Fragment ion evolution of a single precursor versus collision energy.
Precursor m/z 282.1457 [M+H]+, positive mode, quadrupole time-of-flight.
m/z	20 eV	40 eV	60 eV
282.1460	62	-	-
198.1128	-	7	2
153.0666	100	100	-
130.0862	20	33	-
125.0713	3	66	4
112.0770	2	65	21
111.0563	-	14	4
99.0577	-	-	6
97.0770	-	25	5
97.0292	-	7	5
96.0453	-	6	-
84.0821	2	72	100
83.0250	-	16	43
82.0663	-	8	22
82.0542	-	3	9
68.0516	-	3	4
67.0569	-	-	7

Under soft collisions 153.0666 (C7H9N2O2+) leads; under hard collisions 84.0821 (C5H10N+) leads.
Proposed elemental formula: C13H19N3O4
Putative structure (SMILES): Cc1noc(CCCC(=O)N2CCC(C)(C(=O)O)C2)n1
